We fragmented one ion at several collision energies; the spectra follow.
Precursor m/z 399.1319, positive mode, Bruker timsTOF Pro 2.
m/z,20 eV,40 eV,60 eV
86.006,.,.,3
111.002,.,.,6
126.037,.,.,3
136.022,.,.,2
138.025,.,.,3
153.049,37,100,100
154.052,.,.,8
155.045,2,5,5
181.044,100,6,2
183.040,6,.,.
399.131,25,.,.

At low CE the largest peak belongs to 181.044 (C8H9N2OS+); by high CE, 153.049 (C7H9N2S+) is largest.
{"adduct": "[M+H]+", "fragments": "181.044 C8H9N2OS+; 153.049 C7H9N2S+", "formula": "C20H22N4OS2", "smiles": "Cc1ccc(Cc2sc(NC(=O)C3CCCN3c3nccs3)nc2C)cc1"}
